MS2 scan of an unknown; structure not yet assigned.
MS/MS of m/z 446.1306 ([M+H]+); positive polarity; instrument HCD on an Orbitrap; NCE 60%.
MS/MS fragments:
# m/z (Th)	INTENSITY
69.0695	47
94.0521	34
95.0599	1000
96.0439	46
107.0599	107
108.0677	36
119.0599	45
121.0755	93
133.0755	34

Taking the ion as [M+H]+, the neutral mass is 446.1306 - 1.0073 = 445.1233 Da.
formula_candidates=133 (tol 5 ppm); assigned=C20H23N5O3S2; error=-2.0 ppm; rdbe=12
Diagnostic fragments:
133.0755 C8H9N2+, loss of C12H15N3O3S2
121.0755 C7H9N2+, loss of C13H15N3O3S2
119.0599 C7H7N2+, loss of C13H17N3O3S2
108.0677 C6H8N2+, loss of C14H16N3O3S2
107.0599 C6H7N2+, loss of C14H17N3O3S2
95.0599 C5H7N2+, loss of C15H17N3O3S2
69.0695 C5H9+, loss of C15H15N5O3S2
Pieces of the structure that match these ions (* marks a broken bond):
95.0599 *N(*)c1ccccn1
69.0695 *C1CCCC1
Pretty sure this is 1-{[4-(5-CYCLOPENTYL-1,2,4-OXADIAZOL-3-YL)THIOPHEN-2-YL]SULFONYL}-4-(PYRIDIN-2-YL)PIPERAZINE, C20H23N5O3S2, SMILES O=S(=O)(c1cc(-c2noc(C3CCCC3)n2)cs1)N1CCN(c2ccccn2)CC1.
